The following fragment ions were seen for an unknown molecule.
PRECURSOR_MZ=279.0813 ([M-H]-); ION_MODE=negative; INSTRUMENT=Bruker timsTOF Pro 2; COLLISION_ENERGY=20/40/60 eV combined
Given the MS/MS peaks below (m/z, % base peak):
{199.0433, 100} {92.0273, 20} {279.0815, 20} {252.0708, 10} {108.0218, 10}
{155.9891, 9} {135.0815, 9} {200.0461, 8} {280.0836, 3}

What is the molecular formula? C13H16N2O3S
Putative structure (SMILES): CC(C)Oc1ccc(S(=O)(=O)NC2(C#N)CC2)cc1
